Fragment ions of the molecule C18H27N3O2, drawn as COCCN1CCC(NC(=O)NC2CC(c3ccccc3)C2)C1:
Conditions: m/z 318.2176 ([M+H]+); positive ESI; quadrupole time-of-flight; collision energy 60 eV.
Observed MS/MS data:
| m/z | rel. int. |
|---|---|
| 91.0544 | 100 |
| 96.0809 | 47 |
| 139.0871 | 34 |
| 128.1074 | 34 |
| 70.0652 | 30 |
| 116.0624 | 26 |
| 131.0862 | 17 |
| 115.0547 | 16 |
| 129.0703 | 15 |
| 111.0556 | 8 |
| 68.0495 | 8 |
| 94.0654 | 8 |
